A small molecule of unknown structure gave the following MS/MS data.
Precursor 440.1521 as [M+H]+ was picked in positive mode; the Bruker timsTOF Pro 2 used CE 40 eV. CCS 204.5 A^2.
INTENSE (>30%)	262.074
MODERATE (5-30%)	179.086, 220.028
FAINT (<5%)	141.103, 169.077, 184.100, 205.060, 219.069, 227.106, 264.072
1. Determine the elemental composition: C19H26ClN5O3S
2. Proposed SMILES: CCNS(=O)(=O)C1CCN(C(=O)Nc2cnn(-c3ccccc3Cl)c2C(C)C)C1
